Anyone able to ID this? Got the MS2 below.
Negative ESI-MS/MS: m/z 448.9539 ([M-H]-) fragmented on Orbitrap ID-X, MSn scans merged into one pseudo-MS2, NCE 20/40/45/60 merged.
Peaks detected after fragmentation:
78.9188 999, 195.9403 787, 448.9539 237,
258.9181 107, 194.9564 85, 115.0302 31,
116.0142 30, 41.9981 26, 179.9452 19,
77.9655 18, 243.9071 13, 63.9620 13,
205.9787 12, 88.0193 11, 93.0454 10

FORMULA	C14H10BrF3N4O3S
SMILES	N#Cc1cc(Br)cc(S(=O)(=O)NC(=O)Cc2ccn(CC(F)(F)F)n2)c1
